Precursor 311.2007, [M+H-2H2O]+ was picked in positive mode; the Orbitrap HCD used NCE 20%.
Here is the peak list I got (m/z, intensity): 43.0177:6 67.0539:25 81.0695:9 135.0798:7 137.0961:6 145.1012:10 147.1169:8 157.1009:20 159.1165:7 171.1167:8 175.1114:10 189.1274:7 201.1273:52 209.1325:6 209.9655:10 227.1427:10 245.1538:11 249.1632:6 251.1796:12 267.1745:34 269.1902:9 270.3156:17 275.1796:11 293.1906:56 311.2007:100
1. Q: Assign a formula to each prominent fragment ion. 293.1906 C21H25O+, 267.1745 C19H23O+, 201.1273 C14H17O+
2. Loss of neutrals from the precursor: H2O (water) to 293.1906
3. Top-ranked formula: C21H30O4
4. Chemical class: Lipids and lipid-like molecules > Steroids and steroid derivatives > Oxosteroids
5. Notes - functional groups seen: ketone; alcohol; steroid-type tetracycle
6. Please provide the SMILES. CC(=O)C1=CCC2C3CC=C4CC(O)CC(O)C4(C)C3C(O)CC12C
